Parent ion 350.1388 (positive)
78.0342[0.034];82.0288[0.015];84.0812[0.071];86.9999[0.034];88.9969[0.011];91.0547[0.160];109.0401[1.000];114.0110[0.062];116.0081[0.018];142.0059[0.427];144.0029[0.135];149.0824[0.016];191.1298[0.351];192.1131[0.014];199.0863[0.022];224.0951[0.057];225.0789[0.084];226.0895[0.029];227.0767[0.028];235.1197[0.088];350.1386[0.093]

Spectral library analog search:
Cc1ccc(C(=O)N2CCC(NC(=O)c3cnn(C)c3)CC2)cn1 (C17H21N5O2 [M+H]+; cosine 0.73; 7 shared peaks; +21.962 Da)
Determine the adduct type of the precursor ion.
[M+H]+
Molecular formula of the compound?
C16H20ClN5O2
Elucidated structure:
Cn1cc(C(=O)NCC2CCCN2C(=O)c2cc(Cl)cn2C)cn1
Give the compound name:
N-{[1-(4-chloro-1-methyl-1H-pyrrole-2-carbonyl)pyrrolidin-2-yl]methyl}-1-methyl-1H-pyrazole-4-carboxamide
MS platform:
Bruker timsTOF Pro 2
Which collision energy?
stepped 20/40/60 eV
CCS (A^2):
186.9
